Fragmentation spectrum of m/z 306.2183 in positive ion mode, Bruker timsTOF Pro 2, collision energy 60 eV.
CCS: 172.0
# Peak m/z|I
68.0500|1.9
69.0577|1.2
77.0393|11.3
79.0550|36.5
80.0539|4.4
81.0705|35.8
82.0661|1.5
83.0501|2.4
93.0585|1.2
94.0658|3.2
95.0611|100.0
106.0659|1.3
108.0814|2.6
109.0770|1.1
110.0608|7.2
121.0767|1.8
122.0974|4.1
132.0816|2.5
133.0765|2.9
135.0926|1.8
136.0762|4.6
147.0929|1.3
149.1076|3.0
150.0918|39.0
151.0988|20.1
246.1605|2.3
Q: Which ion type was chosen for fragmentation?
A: [M+H]+
Q: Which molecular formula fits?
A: C17H27N3O2
Q: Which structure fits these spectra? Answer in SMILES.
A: COCCC1(C(=O)N2CCC(Cc3cnn(C)c3)C2)CCC1
